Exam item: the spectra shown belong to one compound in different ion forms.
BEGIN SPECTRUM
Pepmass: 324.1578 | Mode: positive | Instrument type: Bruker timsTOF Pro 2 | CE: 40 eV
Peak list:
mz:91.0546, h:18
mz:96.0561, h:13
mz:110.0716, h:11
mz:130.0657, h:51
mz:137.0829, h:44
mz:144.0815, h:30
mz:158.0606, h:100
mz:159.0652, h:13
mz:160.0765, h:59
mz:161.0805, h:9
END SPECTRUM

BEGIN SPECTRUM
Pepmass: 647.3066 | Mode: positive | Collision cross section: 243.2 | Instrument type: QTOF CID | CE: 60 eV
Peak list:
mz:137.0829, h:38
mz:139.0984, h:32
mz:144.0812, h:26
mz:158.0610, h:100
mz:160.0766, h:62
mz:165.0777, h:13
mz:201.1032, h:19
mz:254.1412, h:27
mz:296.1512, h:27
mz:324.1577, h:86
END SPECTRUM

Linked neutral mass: 323.1505 from 324.1578 as [M+H]+; 323.1497 from 647.3066 as [2M+H]+
1. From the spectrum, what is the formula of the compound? C16H17N7O
2. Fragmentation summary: from the [M+H]+ precursor, 137.0829 C6H9N4+, 110.0716 C5H8N3+, 96.0561 C4H6N3+, 91.0546 C7H7+
3. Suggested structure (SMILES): Cc1ccc(-n2cc(C(=O)N3CCn4c(C)nnc4C3)nn2)cc1
